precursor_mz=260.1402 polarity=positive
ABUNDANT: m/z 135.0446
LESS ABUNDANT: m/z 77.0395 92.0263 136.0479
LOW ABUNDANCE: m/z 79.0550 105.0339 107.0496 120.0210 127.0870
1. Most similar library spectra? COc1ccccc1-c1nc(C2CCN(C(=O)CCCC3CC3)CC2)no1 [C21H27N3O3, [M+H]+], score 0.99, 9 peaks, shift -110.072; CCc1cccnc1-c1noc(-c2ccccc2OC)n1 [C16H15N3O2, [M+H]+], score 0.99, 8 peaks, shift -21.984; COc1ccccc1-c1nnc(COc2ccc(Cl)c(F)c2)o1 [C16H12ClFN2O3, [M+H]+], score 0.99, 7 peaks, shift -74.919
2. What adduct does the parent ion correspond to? [M+H]+
3. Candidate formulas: C14H17N3O2 (+3.3 ppm), C9H17F4N3O (+8.3 ppm), C11H21N3O2S (-9.7 ppm); 13 CHNOPSFCl formulas within 10 ppm
4. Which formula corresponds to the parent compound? C14H17N3O2
5. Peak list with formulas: 77.0395 C6H5+
6. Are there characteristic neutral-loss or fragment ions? 77.0395 = phenyl
7. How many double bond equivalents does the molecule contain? 8
8. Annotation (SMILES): COc1ccccc1-c1nc(C2CCNCC2)no1
9. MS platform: Bruker timsTOF Pro 2
10. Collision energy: 40 eV
11. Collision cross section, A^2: 161.5
